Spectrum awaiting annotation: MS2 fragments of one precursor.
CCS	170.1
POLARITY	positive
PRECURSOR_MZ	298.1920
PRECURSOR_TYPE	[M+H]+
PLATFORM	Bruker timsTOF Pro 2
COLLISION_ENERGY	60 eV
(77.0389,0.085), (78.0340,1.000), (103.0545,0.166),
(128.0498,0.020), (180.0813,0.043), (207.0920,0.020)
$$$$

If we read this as [M+H]+, the neutral should be 298.1920 - 1.0073 = 297.1847 Da.
Taking C18H23N3O from the 15 candidates at 10 ppm (+2.1 ppm error, RDBE 9).
The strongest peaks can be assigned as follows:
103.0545 C8H7+, loss of C10H17N3O
78.0340 C5H4N+, loss of C13H20N2O
77.0389 C6H5+, loss of C12H19N3O; phenyl
The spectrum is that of N-[2-(diethylamino)-2-phenylethyl]pyridine-2-carboxamide, C18H23N3O, SMILES CCN(CC)C(CNC(=O)c1ccccn1)c1ccccc1.
